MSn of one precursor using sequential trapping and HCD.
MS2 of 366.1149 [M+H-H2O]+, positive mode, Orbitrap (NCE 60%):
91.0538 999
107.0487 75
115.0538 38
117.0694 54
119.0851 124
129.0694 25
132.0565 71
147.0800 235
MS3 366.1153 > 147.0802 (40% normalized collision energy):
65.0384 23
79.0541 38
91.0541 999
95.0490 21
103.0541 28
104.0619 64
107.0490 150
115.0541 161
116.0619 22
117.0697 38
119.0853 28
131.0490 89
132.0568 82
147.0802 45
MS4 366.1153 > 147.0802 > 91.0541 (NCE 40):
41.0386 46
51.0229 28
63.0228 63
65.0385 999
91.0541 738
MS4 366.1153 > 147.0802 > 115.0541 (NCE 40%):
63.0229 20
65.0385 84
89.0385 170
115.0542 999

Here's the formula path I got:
C21H20NO3S+ -(C11H9NO2S)-> C10H11O+ -(C3H4O)-> C7H7+
C21H20NO3S+ -(C11H9NO2S)-> C10H11O+ -(CH4O)-> C9H7+
Formula	C21H21NO4S
Smiles	c1ccc(C(O)(CNC(=O)C2(c3ccccc3OC)CC2)c2ccoc2)s1
